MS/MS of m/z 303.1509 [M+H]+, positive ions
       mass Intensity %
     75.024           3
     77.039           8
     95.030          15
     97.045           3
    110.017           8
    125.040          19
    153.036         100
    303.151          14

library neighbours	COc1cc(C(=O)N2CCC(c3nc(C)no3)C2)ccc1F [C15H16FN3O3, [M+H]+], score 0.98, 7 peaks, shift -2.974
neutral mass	302.1431
candidate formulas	C17H19FN2O2 (+1.9 ppm), C14H20F2N2O3 (-1.9 ppm), C7H17F3N8O2 (+3.2 ppm), C17H22N2OS (-5.5 ppm); 31 CHNOPSFCl formulas within 10 ppm
formula	C17H19FN2O2
precursor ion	C17H20FN2O2+
fragments	153.036 C8H6FO2+; 125.040 C7H6FO+; 110.017 C6H3FO+; 95.030 C6H4F+
groups	amide, methoxy, aniline nitrogen, benzene ring, aryl fluoride
smiles	c1c(C(=O)N(C)c2ccccc2N(C)C)ccc(F)c1OC
name	N-[2-(dimethylamino)phenyl]-4-fluoro-3-methoxy-N-methylbenzamide
instrument	Bruker timsTOF Pro 2
collision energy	stepped 20/40/60 eV
ccs	170.8
